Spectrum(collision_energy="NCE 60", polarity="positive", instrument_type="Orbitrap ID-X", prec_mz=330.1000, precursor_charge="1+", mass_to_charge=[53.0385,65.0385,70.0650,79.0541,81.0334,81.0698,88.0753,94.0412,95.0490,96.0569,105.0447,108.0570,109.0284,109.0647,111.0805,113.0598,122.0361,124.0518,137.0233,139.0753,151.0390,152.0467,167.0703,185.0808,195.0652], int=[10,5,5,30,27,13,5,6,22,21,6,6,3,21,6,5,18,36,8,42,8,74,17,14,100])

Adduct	[M+H]+
Neutral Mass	329.0933
Precursor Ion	C14H20NO6S+
Fragments	195.0652 C10H11O4+; 167.0703 C9H11O3+; 152.0467 C8H8O3+; 139.0753 C8H11O2+; 124.0518 C7H8O2+; 122.0361 C7H6O2+; 109.0647 C7H9O+; 81.0334 C5H5O+
Formula	C14H19NO6S
Rdbe	6
Groups	amide; methoxy; benzene ring
Smiles	COc1cc(C(=O)NC2CCS(=O)(=O)C2)cc(OC)c1OC
